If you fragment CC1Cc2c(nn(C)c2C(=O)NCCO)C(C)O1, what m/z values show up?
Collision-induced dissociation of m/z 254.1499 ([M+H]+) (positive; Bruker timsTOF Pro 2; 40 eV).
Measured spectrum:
149.0716	464	C8H9N2O+
123.0922	325	C7H11N2+
121.0766	999	C7H9N2+
120.0561	38	C6H6N3+
106.0529	111	C6H6N2+
105.0452	141	C6H5N2+
95.0616	200	C5H7N2+
94.0657	335
93.0578	94	C6H7N+
93.0451	92	C5H5N2+
80.0498	249
77.0390	34
CCS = 160.1
